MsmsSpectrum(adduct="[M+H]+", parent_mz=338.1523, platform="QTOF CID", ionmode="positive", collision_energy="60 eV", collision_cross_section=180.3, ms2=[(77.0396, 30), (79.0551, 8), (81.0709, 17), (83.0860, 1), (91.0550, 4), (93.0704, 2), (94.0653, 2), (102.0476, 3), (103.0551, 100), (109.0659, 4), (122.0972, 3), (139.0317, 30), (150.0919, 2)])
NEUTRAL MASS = 337.1445
FRAGMENTS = 139.0317 C8H8Cl+; 109.0659 C7H9O+; 103.0551 C8H7+; 102.0476 C8H6+; 91.0550 C7H7+; 81.0709 C6H9+; 79.0551 C6H7+; 77.0396 C6H5+
FORMULA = C18H24ClNO3
RDBE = 7
NAME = methyl (1r,4r)-4-{[1-(2-chlorophenyl)ethyl](methyl)carbamoyl}cyclohexane-1-carboxylate
SMILES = COC(=O)C1CCC(C(=O)N(C)C(C)c2ccccc2Cl)CC1
